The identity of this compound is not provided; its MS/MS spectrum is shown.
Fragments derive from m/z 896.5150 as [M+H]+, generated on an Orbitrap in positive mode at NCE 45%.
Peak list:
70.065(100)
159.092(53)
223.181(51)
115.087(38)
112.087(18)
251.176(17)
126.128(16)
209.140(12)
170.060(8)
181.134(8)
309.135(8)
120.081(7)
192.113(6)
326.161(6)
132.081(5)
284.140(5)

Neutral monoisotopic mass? 895.5068. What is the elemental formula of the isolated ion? C47H66N11O7+. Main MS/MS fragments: 170.060 C11H8NO+, 159.092 C10H11N2+, 132.081 C9H10N+, 120.081 C8H10N+, 70.065 C4H8N+. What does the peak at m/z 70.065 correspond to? C4H8N+. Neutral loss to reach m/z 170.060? C36H58N10O6. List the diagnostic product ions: 159.092 = tryptophan immonium; 120.081 = phenylalanine immonium; 70.065 = pyrrolinium (proline/pyrrolidine immonium). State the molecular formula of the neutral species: C47H65N11O7. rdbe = 21. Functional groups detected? amide, lactam, guanidine, benzene ring, indole, pyrrolidine. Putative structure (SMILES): CC(=O)NC(Cc1ccccc1)C(=O)NC1CCCNC(=O)C(CCCN=C(N)N)NC(=O)C(Cc2c[nH]c3ccccc23)NC(=O)C(CC2CCCCC2)NC(=O)C2CCCN2C1=O. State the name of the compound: PMX-53.
